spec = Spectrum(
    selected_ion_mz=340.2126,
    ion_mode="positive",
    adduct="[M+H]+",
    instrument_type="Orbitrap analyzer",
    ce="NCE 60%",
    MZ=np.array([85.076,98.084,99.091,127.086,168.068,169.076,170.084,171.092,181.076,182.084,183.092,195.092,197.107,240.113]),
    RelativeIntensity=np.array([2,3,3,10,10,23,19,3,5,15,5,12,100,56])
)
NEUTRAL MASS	339.2059
FORMULA	C19H25N5O
RDBE	10
GROUPS	tertiary amine; urea; pyridine; piperidine; piperazine
NAME	2-[1-(4-methylpiperazine-1-carbonyl)piperidin-4-yl]-1,8-naphthyridine
SMILES	CN1CCN(C(=O)N2CCC(c3ccc4cccnc4n3)CC2)CC1
